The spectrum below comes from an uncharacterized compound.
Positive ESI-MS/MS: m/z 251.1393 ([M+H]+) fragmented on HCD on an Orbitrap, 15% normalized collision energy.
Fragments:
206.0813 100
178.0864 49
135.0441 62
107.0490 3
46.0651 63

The [M+H]+ assignment implies a neutral mass of 251.1393 - 1.0073 = 250.1320 Da.
My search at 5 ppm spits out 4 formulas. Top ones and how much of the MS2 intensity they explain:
C13H18N2O3 +1.1 ppm, 100%
C11H20F2N2S +2.0 ppm, 59%
C10H19FN2O4 -3.4 ppm, 23%
C8H19ClN6O +4.5 ppm, 23%
A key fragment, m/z 135.0441, matches C8H7O2+ derived from C13H18N2O3 and has no counterpart in C11H20F2N2S.
Formula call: C13H18N2O3 | +1.1 ppm | RDBE 6
Explaining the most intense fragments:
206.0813 C11H12NO3+, loss of dimethylamine or ethylamine (C2H7N)
178.0864 C10H12NO2+, loss of C3H7NO
135.0441 C8H7O2+, loss of C5H12N2O
107.0490 C7H7O+, loss of C6H12N2O2
46.0651 C2H8N+, loss of C11H11NO3
Fragment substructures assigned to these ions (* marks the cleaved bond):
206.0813 *C(=O)C(C)NC(=O)c1ccoc1C1CC1
178.0864 *C(C)NC(=O)c1ccoc1C1CC1
135.0441 *C(=O)c1ccoc1C1CC1
107.0490 *c1ccoc1C1CC1
Record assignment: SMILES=CC(NC(=O)c1ccoc1C1CC1)C(=O)N(C)C; formula=C13H18N2O3
